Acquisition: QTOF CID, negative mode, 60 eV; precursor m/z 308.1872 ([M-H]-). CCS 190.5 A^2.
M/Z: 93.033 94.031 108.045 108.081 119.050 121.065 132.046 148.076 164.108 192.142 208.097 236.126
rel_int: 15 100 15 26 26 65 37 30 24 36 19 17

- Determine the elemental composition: C17H27NO4
- Functional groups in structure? carboxylic acid; amide; methoxy
- Write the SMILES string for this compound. COC1(C)CC(NC(=O)C23CCC(C(=O)O)(CC2)C3)C1(C)C
- Compound: 4-[(3-methoxy-2,2,3-trimethylcyclobutyl)carbamoyl]bicyclo[2.2.1]heptane-1-carboxylic acid
